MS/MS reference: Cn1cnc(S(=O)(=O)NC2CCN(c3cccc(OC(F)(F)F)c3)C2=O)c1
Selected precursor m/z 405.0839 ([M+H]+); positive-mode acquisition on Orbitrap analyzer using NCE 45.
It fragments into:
peaks <- data.frame(mz = c(42.0338, 81.0447, 83.0602, 97.0396, 101.0167, 129.0117, 145.0068, 147.0223, 163.0173, 188.0490, 190.0476, 216.0634, 259.0694),
  intensity = c(17, 4, 34, 3, 21, 82, 3, 4, 100, 26, 25, 3, 11))
